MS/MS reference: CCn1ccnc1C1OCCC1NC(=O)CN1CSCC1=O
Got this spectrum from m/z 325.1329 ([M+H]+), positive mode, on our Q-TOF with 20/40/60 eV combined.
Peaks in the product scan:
# mz, rel_int
88.0215, 28
97.0761, 6
109.0760, 5
116.0166, 14
123.0916, 4
136.0914, 3
137.0713, 8
137.1079, 7
144.0119, 3
152.1185, 11
164.1187, 30
165.1055, 17
182.1292, 13
190.0978, 3
307.1227, 7
325.1334, 100
